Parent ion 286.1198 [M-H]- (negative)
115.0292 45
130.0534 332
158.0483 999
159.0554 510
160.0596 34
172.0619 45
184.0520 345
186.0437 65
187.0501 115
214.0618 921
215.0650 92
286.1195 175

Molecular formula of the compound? C15H17N3O3
Fragment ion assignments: 214.0618 C11H8N3O2-; 159.0554 C9H7N2O-; 158.0483 C9H6N2O-
Compound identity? 3-(3-methoxy-3-methylazetidine-1-carbonyl)-7-methyl-1,8-naphthyridin-4-ol
Tentative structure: c1(C)ccc2c(O)c(C(=O)N3CC(C)(OC)C3)cnc2n1
Instrument: Bruker timsTOF Pro 2
Energy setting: 40 eV
Collision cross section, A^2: 182.1
